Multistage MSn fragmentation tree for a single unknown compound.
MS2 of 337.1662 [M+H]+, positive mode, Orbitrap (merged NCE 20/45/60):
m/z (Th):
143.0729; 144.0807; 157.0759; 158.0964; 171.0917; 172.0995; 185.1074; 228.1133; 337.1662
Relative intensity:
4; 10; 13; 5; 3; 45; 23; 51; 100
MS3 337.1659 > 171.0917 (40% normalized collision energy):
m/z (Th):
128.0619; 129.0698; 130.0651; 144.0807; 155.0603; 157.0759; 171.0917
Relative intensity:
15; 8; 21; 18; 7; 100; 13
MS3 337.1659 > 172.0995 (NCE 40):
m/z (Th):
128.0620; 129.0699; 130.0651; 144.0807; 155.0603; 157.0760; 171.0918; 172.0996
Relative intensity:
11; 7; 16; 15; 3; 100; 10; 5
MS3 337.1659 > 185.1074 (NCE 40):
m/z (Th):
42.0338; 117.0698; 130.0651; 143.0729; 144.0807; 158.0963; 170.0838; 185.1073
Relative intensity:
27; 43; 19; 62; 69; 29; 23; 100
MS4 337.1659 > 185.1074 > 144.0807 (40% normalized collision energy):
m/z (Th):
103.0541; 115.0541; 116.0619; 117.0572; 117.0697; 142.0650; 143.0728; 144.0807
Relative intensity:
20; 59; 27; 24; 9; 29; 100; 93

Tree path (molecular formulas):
C19H21N4O2+ -(C8H10N2O2)-> C11H11N2+
C19H21N4O2+ -(C8H9N2O2)-> C11H12N2+
C19H21N4O2+ -(C7H8N2O2)-> C12H13N2+ -(C2H3N)-> C10H10N+
1. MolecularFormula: C19H20N4O2
2. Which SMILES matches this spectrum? Cn1nccc1-c1ccc(CCNC(=O)c2cc(C3CC3)on2)cc1
